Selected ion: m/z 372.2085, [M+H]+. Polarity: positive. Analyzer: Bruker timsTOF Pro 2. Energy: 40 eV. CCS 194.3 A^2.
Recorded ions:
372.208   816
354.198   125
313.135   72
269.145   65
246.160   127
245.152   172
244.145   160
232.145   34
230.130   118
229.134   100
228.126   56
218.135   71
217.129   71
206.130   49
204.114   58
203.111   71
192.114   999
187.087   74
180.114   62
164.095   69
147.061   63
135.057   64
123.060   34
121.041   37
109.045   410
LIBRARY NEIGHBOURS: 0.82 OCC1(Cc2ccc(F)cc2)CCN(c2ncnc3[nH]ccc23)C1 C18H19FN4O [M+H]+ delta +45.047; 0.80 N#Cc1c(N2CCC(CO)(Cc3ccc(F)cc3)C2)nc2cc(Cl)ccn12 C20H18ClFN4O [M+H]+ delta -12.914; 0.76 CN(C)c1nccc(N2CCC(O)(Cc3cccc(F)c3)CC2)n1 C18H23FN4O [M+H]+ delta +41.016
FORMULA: C21H26FN3O2
NAME: 6-{3-[(4-fluorophenyl)methyl]-3-(hydroxymethyl)pyrrolidin-1-yl}-N-propylpyridine-3-carboxamide
SMILES: CCCNC(=O)c1ccc(N2CCC(CO)(Cc3ccc(F)cc3)C2)nc1
